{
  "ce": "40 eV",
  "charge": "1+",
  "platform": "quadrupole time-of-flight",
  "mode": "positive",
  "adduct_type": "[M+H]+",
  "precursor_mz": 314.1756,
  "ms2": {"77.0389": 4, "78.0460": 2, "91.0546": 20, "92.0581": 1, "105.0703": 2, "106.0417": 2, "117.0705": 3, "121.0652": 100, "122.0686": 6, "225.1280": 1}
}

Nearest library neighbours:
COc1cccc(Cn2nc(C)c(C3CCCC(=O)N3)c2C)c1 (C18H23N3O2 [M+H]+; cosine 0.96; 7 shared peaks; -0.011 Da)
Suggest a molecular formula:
C19H23NO3
Structurally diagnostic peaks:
91.0546 = benzyl/tropylium; 77.0389 = phenyl
Give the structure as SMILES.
COc1cccc(COC(C)C(=O)NC(C)c2ccccc2)c1
